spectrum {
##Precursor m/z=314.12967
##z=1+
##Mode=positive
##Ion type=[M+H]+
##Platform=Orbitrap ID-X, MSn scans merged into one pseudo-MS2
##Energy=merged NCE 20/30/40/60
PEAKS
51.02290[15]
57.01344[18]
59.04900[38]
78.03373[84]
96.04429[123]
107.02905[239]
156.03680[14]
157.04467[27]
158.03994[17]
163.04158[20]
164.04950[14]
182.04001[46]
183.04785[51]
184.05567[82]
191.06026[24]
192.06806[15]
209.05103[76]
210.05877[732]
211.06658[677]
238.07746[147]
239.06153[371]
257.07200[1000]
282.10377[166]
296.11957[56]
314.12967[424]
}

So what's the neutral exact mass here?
313.1227
Write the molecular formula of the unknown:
C17H16FN3O2
Formula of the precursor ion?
C17H17FN3O2+
For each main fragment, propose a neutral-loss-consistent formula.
239.06153 C14H8FN2O+; 211.06658 C13H8FN2+; 210.05877 C13H7FN2+
Which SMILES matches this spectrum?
COCCNC(=O)c1nc2ccccn2c1-c1ccc(F)cc1
